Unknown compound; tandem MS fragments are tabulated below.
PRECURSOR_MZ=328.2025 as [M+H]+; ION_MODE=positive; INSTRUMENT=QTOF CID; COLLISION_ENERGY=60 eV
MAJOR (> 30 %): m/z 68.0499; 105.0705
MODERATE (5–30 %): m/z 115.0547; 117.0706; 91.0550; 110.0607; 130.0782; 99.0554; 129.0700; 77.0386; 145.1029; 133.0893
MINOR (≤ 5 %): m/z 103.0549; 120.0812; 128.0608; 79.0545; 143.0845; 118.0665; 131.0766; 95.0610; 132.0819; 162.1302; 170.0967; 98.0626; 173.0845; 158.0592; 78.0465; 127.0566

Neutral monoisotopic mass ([M+H]+): 328.2025 - 1.0073 = 327.1952 Da
Candidates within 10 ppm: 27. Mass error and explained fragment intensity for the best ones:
C12H25N9S -0.4 ppm, 90%
C19H25N3O2 +1.7 ppm, 96%
C12H22FN9O +6.4 ppm, 96%
C15H21N9 +9.9 ppm, 90%
Tie-break: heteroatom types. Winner C19H25N3O2 (+1.7 ppm, RDBE 9); runner-up C12H22FN9O needs more element kinds.
Breaking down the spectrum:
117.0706 C9H9+, loss of C10H17N3O2
115.0547 C9H7+, loss of C10H19N3O2
105.0705 C8H9+, loss of C11H17N3O2
91.0550 C7H7+, loss of C12H19N3O2
68.0499 C4H6N+, loss of C15H20N2O2
Portions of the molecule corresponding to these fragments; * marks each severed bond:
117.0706 *c1ccccc1C1(*)CC1
115.0547 *c1ccccc1C1(*)CC1
91.0550 *c1ccccc1C
68.0499 *NCC1(*)CC1
Candidate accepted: c1(CN(C)C(=O)NCC2(c3ccccc3C)CC2)c(C)noc1C, C19H25N3O2.
